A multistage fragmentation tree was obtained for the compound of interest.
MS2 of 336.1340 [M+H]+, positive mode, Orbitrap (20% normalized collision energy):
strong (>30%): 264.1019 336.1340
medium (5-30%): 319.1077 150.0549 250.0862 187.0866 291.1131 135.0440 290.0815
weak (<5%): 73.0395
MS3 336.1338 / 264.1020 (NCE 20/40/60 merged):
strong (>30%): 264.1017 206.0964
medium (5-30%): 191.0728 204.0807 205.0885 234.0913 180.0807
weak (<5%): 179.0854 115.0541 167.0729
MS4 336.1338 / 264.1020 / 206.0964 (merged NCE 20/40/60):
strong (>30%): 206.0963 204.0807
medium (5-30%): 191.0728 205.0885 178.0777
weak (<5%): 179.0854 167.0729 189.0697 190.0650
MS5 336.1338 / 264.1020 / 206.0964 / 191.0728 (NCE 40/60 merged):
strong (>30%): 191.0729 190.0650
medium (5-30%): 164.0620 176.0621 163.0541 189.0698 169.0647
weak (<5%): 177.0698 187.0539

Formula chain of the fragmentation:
C19H18N3O3+, minus C2H4N2O gives C17H14NO2+, minus C2H2O2 gives C15H12N+, minus CH3 gives C14H9N+
Formula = C19H17N3O3
Smiles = NC(=O)C1Cc2c([nH]c3ccccc23)C(c2ccc3c(c2)OCO3)N1
